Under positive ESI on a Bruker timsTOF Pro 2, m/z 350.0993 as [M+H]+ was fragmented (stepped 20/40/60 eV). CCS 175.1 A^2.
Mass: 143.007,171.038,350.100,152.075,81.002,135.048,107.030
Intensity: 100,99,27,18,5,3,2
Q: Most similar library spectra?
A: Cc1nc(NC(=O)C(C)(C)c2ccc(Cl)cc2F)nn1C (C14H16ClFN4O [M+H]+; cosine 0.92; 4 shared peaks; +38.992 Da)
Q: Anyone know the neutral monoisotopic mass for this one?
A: 349.0915
Q: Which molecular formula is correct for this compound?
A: C15H21ClFNO3S
Q: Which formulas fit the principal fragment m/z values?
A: 171.038 C9H9ClF+, 152.075 C5H14NO2S+, 81.002 CH5O2S+
Q: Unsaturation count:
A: 5
Q: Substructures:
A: amide, sulfone, benzene ring, aryl fluoride, aryl chloride
Q: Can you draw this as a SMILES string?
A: CC(CCS(C)(=O)=O)NC(=O)C(C)(C)c1ccc(Cl)cc1F
Q: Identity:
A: 2-(4-chloro-2-fluorophenyl)-N-(4-methanesulfonylbutan-2-yl)-2-methylpropanamide
